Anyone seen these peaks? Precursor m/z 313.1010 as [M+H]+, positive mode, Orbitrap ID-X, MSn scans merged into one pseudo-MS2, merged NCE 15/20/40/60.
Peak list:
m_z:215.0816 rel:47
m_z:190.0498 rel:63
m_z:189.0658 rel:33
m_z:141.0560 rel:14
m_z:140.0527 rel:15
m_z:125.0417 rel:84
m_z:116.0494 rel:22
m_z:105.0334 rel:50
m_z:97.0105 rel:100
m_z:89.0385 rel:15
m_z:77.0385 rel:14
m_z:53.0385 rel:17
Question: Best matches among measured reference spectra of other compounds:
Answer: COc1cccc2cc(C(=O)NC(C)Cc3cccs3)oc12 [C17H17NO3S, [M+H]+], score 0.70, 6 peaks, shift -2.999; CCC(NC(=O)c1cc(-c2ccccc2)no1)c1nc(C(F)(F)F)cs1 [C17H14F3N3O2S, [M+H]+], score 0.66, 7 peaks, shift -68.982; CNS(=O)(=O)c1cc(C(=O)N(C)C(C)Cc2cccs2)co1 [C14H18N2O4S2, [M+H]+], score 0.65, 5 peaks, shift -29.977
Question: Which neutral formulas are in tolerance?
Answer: C9H18ClFN6OS (+0.6 ppm), C11H15F3N2O5 (+1.3 ppm), C17H16N2O2S (+1.5 ppm); 28 CHNOPSFCl formulas within 5 ppm
Question: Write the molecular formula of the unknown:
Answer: C17H16N2O2S
Question: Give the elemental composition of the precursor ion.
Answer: C17H17N2O2S+
Question: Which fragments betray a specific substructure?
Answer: 77.0385 = phenyl
Question: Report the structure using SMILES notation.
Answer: CC(Cc1cccs1)NC(=O)c1cc(-c2ccccc2)on1
